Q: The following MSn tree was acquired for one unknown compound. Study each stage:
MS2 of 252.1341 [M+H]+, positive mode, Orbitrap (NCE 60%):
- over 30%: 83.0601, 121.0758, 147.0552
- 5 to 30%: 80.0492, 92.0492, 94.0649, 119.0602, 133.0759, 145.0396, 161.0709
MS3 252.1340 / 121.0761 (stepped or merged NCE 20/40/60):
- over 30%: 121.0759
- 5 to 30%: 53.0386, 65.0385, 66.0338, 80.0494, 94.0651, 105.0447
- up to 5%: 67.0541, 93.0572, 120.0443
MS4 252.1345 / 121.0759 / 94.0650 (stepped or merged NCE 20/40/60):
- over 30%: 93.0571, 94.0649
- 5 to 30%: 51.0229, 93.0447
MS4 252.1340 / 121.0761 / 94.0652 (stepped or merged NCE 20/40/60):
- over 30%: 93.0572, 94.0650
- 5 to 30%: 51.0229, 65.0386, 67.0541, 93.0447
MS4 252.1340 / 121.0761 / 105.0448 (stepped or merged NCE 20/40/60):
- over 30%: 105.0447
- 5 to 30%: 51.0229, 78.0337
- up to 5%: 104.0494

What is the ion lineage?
C12H18N3O3+, minus C5H9NO3 gives C7H9N2+, minus CHN gives C6H8N+
C12H18N3O3+, minus C5H9NO3 gives C7H9N2+, minus CHN gives C6H8N+
C12H18N3O3+, minus C5H9NO3 gives C7H9N2+, minus CH4 gives C6H5N2+
Which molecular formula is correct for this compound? C12H17N3O3. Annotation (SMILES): CCN1C(=O)CCC(C(=O)O)C1c1ccnn1C.
